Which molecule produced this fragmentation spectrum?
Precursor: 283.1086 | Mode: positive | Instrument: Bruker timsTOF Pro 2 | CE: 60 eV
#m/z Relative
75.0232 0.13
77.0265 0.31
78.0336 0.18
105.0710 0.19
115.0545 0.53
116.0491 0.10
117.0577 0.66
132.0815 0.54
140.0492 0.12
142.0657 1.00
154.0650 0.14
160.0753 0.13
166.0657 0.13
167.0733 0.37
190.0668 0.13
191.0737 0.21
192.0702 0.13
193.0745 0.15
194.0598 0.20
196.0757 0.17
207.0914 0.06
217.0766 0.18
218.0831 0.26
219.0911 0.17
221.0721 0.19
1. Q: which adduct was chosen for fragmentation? [M+H]+
2. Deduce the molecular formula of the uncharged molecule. C16H14N2O3
3. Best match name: 5-(7-methyl-2,3-dihydro-1H-indole-1-carbonyl)pyridine-2-carboxylic acid
4. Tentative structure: Cc1cccc2c1N(C(=O)c1ccc(C(=O)O)nc1)CC2
